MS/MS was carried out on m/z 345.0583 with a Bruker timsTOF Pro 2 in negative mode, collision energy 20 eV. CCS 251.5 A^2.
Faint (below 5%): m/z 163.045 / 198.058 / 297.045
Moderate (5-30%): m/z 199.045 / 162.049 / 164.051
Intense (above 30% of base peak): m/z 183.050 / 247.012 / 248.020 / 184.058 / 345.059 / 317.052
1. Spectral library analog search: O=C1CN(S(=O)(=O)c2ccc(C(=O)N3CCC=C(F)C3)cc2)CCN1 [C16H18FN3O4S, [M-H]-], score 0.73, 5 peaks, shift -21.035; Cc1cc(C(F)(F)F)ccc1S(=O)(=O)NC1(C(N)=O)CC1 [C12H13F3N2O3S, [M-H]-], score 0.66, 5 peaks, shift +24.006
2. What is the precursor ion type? [M-H]-
3. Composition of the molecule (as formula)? C11H12F2N6O3S
4. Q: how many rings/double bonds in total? 8
5. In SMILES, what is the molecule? Cn1nnc(NS(=O)(=O)c2ccc(NC(=O)C(C)(F)F)cc2)n1
